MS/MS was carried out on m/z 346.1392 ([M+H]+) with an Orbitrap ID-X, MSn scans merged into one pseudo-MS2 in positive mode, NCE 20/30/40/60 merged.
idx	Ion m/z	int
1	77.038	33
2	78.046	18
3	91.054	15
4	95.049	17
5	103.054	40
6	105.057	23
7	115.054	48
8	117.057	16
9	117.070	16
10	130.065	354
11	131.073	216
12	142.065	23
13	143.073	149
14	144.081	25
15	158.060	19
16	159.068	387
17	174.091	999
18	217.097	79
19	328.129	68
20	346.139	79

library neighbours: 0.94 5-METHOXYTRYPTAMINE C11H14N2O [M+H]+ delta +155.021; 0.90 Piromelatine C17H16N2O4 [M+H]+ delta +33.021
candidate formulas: C17H19N3O5 (-1.6 ppm), C16H22F2NO3P (+4.0 ppm), C14H20FN3O6 (-4.9 ppm); 30 CHNOPSFCl formulas within 5 ppm
formula: C17H19N3O5
class: Organoheterocyclic compounds > Azolidines
smiles: COc1ccc2[nH]cc(CCN3C(=O)NC(CCC(=O)O)C3=O)c2c1
